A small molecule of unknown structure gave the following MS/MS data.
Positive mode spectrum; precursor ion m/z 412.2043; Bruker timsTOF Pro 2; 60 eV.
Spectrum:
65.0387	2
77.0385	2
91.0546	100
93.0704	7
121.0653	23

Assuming [M+H]+, what neutral mass results? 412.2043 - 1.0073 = 411.1970 Da.
Taking C23H26FN3O3 from the 91 candidates at 10 ppm (+2.9 ppm error, RDBE 12).
Peak-by-peak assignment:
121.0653 C8H9O+, loss of C15H18FN3O2
93.0704 C7H9+, loss of C16H18FN3O3
91.0546 C7H7+, loss of C16H20FN3O3; benzyl/tropylium
Candidate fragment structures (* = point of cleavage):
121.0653 *Cc1ccccc1OC
The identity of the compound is C1CCOC1CN(Cc1nc(-c2ccc(C)c(F)c2)no1)Cc1ccccc1OC, formula C23H26FN3O3.
